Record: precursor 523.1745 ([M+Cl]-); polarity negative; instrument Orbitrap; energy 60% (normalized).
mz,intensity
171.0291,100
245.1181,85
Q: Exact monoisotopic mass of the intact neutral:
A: 488.2046
Q: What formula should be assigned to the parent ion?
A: C26H32ClO9-
Q: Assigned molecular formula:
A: C26H32O9
Q: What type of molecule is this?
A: Steroid lactones
Q: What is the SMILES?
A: C=C1CC2C3(C)C(=C(O)C(=O)C2(C)C2(C(=O)OC)C(=O)C(C)OC(=O)C12C)C(C)(C)C(=O)CC3O
